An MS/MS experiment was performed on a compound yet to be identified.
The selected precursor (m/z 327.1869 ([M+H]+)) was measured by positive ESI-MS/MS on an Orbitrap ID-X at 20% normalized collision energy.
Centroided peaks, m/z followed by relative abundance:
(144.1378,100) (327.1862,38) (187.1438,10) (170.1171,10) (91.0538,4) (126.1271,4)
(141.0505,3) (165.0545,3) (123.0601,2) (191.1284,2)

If [M+H]+ is correct, the neutral compound is 327.1869 - 1.0073 = 326.1796 Da.
Even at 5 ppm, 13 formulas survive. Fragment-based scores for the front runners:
C13H31N2O3PS +1.0 ppm, 89%
C11H26N4O7 -1.6 ppm, 85%
C12H27FN4O3S +2.6 ppm, 89%
C17H24F2N2O2 -2.9 ppm, 97%
No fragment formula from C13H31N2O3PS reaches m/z 123.0601, yet C17H24F2N2O2 explains it as C8H8F+.
Note: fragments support C17H24F2N2O2 best. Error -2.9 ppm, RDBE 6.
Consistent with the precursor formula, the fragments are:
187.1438 C9H19N2O2+, loss of C8H6F2
170.1171 C9H16NO2+, loss of C8H9F2N
144.1378 C8H18NO+, loss of C9H7F2NO
141.0505 C8H7F2+, loss of C9H18N2O2
126.1271 C8H16N+, loss of C9H9F2NO2
91.0538 C7H7+, loss of C10H18F2N2O2; benzyl/tropylium
Which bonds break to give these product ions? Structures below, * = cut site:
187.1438 *NC(=O)N1CCC(CC)(CO)CC1
170.1171 *C(=O)N1CCC(CC)(CO)CC1
144.1378 *N1CCC(CC)(CO)CC1
141.0505 *C(C)c1ccc(F)cc1F
Structure: CCC1(CO)CCN(C(=O)NC(C)c2ccc(F)cc2F)CC1 (C17H24F2N2O2).
Isomers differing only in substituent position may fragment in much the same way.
